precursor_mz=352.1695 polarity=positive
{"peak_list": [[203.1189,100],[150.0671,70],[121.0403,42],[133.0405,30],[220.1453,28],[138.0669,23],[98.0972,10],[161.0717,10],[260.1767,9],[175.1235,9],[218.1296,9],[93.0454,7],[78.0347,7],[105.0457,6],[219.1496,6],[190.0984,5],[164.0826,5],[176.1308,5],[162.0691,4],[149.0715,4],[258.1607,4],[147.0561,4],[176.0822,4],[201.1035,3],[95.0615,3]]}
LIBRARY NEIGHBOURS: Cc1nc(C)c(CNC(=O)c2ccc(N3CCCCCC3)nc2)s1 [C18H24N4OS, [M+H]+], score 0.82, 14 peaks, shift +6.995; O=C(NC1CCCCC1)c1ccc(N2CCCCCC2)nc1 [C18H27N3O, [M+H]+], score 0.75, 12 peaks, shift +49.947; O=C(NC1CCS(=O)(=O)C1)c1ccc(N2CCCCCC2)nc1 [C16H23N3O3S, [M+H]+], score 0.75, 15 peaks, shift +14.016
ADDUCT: [M+H]+
FORMULA: C17H25N3O3S
FRAGMENTS: 220.1453 C12H18N3O+, 203.1189 C12H15N2O+, 150.0671 C7H8N3O+, 133.0405 C7H5N2O+, 121.0403 C6H5N2O+
SMILES: CC1(NC(=O)c2ccc(N3CCCCCC3)nc2)CCS(=O)(=O)C1
INSTRUMENT: Bruker timsTOF Pro 2
COLLISION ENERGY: 60 eV
CCS: 190.2
